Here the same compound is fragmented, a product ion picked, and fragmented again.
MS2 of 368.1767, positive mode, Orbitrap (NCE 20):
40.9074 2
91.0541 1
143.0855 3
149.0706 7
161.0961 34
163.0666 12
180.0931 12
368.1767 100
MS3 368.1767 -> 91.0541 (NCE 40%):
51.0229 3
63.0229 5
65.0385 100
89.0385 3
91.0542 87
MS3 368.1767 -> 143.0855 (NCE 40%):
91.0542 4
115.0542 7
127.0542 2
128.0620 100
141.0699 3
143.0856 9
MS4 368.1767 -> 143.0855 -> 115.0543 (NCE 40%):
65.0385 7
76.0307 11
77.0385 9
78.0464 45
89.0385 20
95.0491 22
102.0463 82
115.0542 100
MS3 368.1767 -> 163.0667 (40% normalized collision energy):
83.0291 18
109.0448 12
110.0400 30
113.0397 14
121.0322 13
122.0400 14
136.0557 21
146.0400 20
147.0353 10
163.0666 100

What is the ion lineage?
C21H23FN3O2+ -(C14H16FN3O2)-> C7H7+
C21H23FN3O2+ -(C10H12FN3O2)-> C11H11+ -(C2H4)-> C9H7+
C21H23FN3O2+ -(C12H15NO2)-> C9H8FN2+
Question: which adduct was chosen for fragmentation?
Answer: [M+H]+
Question: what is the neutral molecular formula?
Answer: C21H22FN3O2
Question: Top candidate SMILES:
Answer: Cn1c(CNC(=O)C2(c3ccccc3)CCOCC2)nc2cc(F)ccc21
